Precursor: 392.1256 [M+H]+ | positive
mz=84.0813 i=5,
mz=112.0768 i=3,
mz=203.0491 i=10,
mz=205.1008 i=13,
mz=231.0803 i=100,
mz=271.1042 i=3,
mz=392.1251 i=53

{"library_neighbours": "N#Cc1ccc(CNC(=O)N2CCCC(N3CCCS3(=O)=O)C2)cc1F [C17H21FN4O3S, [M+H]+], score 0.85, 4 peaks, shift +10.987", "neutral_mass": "391.1177", "candidate_formulas": "C16H20F3N3O3S (+1.5 ppm), C15H19F2N3O7 (-2.0 ppm), C14H17N9O3S (+2.1 ppm), C19H23ClN3O2P (-8.5 ppm); 140 CHNOPSFCl formulas within 10 ppm", "formula": "C16H20F3N3O3S", "fragments": "231.0803 C9H15N2O3S+, 205.1008 C8H17N2O2S+, 112.0768 C6H10NO+, 84.0813 C5H10N+", "diagnostic_ions": "84.0813 = tetrahydropyridinium (piperidine type)", "smiles": "O=C(NCc1c(F)cc(F)cc1F)N1CCC(N2CCCS2(=O)=O)CC1", "instrument": "Bruker timsTOF Pro 2", "collision_energy": "20 eV", "ccs": "177.7"}
